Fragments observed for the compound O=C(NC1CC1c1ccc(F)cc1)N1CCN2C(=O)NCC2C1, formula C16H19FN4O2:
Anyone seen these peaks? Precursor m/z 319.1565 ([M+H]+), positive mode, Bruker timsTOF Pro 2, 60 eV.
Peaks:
Abundant: [111.0558 [C5H7N2O+], 115.0549]
Less abundant: [69.0452 [C3H5N2+], 83.0603 [C4H7N2+], 85.0389 [C3H5N2O+], 99.0553 [C4H7N2O+], 126.0671, 133.0459 [C9H6F+]]
Collision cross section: 173.7
